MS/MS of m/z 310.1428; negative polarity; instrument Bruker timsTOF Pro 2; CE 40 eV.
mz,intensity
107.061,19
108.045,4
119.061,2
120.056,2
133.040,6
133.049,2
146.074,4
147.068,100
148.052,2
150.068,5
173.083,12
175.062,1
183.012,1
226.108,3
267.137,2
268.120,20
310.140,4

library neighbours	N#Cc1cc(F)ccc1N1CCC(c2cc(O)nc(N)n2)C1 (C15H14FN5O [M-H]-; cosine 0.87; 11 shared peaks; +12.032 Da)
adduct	[M-H]-
neutral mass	311.1495
formula	C15H17N7O
rdbe	11
smiles	CCc1nc(C#N)cc(N2CCC(c3cc(O)nc(N)n3)C2)n1
name	6-[3-(2-amino-6-hydroxypyrimidin-4-yl)pyrrolidin-1-yl]-2-ethylpyrimidine-4-carbonitrile
